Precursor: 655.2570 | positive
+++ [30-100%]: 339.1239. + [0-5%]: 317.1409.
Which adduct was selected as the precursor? [2M+Na]+
neutral_monoisotopic_mass: 316.1336
Anyone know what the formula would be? C16H17FN4O2
Instrument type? Bruker timsTOF Pro 2
Energy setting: 20 eV
Collision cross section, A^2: 249.8
